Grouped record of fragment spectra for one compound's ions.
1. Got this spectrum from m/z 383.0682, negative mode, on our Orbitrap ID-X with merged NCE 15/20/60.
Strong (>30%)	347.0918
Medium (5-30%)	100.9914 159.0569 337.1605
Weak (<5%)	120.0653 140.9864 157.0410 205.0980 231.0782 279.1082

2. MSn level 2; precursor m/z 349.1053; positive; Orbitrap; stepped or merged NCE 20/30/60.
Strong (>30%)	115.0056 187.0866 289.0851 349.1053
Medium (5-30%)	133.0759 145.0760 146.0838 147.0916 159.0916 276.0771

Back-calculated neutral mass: 348.0988 from 383.0682 as [M+Cl]-; 348.0980 from 349.1053 as [M+H]+.
formula	C16H17ClN4O3
fragments	from the [M+H]+ precursor, 289.0851 C14H14ClN4O+; 187.0866 C11H11N2O+; 159.0916 C10H11N2+; 133.0759 C8H9N2+; 115.0056 C4H4ClN2+
smiles	COCC(=O)N1CCc2cc(NC(=O)Cn3cc(Cl)cn3)ccc21
